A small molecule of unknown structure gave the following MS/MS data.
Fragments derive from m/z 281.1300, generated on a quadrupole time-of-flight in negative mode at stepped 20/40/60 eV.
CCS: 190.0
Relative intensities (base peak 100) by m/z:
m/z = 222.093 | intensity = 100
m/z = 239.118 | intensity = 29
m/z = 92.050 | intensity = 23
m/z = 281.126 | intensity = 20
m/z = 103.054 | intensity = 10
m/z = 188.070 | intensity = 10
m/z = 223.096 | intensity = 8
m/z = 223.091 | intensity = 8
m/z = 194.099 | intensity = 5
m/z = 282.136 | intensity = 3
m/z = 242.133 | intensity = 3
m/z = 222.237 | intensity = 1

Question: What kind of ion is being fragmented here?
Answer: [M-H]-
Question: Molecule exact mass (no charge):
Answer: 282.1368
Question: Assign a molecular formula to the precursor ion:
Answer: C17H17N2O2-
Question: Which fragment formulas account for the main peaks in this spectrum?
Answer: 239.118 C15H15N2O-; 222.093 C15H12NO-; 92.050 C6H6N-
Question: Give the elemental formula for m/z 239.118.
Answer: C15H15N2O-
Question: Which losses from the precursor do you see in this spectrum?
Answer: C2H2O (ketene) to 239.118
Question: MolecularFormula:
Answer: C17H18N2O2
Question: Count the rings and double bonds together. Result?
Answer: 10
Question: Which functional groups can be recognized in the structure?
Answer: amide, benzene ring
Question: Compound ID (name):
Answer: (2R)-2-acetamido-N,3-diphenylpropanamide
Question: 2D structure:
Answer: N(C(C)=O)C(Cc1ccccc1)C(=O)Nc1ccccc1
